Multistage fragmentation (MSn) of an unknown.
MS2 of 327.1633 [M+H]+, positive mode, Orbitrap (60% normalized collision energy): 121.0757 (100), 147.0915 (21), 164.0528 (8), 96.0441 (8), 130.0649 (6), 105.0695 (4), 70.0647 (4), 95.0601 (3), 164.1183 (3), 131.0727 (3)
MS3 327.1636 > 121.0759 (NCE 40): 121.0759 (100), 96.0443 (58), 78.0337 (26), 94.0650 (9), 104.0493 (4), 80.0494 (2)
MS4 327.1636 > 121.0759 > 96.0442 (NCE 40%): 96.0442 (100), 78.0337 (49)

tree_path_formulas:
C18H23N4S+ -(C11H14N2S)-> C7H9N2+
- Determine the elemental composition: C18H22N4S
- Connectivity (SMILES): Cc1ccc(NC(=S)N2CCN(c3ccccn3)CC2)c(C)c1
